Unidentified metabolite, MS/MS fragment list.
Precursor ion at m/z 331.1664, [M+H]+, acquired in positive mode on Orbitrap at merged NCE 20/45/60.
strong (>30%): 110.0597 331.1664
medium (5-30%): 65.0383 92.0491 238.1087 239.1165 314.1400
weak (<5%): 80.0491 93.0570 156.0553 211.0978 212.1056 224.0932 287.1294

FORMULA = C19H18N6
SMILES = Cc1ccc(-n2ncc3c(NCc4ccccn4)ncnc32)cc1C
